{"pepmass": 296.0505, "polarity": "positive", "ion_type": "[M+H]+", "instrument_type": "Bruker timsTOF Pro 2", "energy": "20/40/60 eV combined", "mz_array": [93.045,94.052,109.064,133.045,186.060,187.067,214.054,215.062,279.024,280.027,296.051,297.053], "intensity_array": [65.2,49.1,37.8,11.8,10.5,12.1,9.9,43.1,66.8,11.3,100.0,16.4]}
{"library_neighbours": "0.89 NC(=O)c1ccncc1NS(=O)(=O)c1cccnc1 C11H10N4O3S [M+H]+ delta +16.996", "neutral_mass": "295.0427", "formula": "C12H10FN3O3S", "neutral_losses": "H3N (ammonia) to 279.024", "smiles": "NC(=O)c1ccncc1NS(=O)(=O)c1ccc(F)cc1"}
